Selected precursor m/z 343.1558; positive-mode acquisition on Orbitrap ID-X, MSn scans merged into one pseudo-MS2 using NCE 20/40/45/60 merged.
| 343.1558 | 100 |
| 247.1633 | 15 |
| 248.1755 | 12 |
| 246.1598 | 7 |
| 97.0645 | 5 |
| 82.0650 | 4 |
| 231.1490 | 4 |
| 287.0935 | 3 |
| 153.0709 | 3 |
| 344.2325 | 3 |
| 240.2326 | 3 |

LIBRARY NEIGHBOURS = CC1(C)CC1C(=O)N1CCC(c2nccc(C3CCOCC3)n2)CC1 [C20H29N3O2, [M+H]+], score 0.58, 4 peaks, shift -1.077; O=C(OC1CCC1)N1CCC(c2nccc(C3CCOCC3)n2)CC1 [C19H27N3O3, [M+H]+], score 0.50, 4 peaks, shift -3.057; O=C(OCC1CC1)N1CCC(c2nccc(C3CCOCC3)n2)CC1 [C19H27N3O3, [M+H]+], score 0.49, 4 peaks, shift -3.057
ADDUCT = [M+Na]+
FORMULA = C16H24N4OS
SMILES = c1sc(C(C)(C)NC(=O)c2cc(C)n(C(C)(C)C)n2)nc1C
